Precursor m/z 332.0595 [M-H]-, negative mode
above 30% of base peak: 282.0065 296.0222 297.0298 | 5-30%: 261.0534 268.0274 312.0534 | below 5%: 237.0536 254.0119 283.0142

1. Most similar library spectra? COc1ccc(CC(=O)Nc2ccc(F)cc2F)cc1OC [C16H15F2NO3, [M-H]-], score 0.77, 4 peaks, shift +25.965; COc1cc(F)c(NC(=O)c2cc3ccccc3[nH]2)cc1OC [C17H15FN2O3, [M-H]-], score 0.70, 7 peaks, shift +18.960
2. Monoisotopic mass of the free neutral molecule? 333.0680
3. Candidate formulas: C10H14F3NO8 (-1.1 ppm), C11H14Cl2FN7 (-1.2 ppm), C17H8FN5O2 (+1.7 ppm), C15H13FN3O3P (-3.2 ppm), C16H13ClFN3O2 (-3.8 ppm); 40 CHNOPSFCl formulas within 5 ppm
4. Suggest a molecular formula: C16H13ClFN3O2
5. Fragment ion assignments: 312.0534 C16H11ClN3O2-; 297.0298 C15H8ClN3O2-; 296.0222 C15H7ClN3O2-; 282.0065 C14H5ClN3O2-; 268.0274 C14H7ClN3O-; 261.0534 C15H7N3O2-
6. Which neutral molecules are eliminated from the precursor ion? FH (hydrogen fluoride) to 312.0534
7. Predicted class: Diazanaphthalenes / Benzodiazines
8. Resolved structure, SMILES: COc1cc2ncnc(Nc3ccc(Cl)cc3F)c2cc1OC
9. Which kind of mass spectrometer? Orbitrap ID-X
10. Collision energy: NCE 30%
